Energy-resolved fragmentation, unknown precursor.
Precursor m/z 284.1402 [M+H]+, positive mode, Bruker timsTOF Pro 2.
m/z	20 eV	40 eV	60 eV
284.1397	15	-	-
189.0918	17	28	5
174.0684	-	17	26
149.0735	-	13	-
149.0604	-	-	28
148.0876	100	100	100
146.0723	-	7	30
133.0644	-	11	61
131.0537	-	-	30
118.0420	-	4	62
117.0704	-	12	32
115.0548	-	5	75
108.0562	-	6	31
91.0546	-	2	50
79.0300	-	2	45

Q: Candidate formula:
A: C16H17N3O2
Q: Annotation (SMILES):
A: c1cnc(N2CCCC2c2ccc3c(c2)OCCO3)nc1
